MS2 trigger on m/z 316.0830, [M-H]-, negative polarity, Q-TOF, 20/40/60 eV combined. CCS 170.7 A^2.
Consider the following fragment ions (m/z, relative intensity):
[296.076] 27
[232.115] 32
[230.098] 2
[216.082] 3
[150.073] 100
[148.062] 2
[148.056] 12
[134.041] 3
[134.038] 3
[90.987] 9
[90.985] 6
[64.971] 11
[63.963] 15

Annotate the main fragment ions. 296.076 C14H15FNO3S-, 216.082 C13H11FNO-, 150.073 C9H9FN-, 148.056 C9H7FN-, 134.041 C8H5FN-, 90.987 C2H3O2S-, 64.971 HO2S-, 63.963 O2S-
What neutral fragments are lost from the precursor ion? FH (hydrogen fluoride) to 296.076
What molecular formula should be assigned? C14H17F2NO3S
Proposed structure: c1(C(C)CNC(=O)C2CCS(=O)(=O)C2)ccc(F)cc1F
